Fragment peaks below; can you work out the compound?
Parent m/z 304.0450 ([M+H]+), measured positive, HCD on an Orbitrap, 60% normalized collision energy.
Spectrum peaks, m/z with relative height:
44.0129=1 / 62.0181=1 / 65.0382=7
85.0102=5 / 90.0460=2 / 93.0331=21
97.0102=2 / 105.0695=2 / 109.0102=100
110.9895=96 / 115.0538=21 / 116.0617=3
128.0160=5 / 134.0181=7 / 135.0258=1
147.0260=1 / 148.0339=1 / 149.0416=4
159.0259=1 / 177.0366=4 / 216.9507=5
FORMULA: C15H13NO2S2
NAME: N-[2-(furan-2-yl)-2-(thiophen-3-yl)ethyl]thiophene-2-carboxamide
SMILES: O=C(NCC(c1ccsc1)c1ccco1)c1cccs1
